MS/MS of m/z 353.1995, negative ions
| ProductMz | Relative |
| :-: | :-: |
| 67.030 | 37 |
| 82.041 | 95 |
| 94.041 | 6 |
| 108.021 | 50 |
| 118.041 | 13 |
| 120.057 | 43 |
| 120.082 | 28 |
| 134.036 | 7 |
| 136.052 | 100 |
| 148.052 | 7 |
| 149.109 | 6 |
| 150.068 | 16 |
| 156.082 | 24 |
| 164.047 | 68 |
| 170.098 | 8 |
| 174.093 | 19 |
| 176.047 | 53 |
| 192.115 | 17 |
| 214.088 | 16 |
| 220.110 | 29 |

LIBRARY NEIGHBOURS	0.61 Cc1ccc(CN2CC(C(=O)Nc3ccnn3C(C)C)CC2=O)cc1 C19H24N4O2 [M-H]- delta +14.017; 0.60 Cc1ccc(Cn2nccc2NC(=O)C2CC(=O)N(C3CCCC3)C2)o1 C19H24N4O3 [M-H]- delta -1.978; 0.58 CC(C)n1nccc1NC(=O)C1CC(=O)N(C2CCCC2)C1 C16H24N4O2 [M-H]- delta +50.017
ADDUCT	[M-H]-
CANDIDATE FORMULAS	C17H27FN4O3 (+0.2 ppm), C17H35FO2S2 (+1.5 ppm), C16H34O6S (-2.4 ppm), C20H26N4O2 (+3.4 ppm), C15H32FN2O4P (-4.5 ppm); 18 CHNOPSFCl formulas within 5 ppm
FORMULA	C20H26N4O2
SMILES	Cc1cccc(N2CC(C(=O)Nc3ccnn3C(C)(C)C)CC2=O)c1C
INSTRUMENT	Orbitrap ID-X
COLLISION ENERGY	60% (normalized)
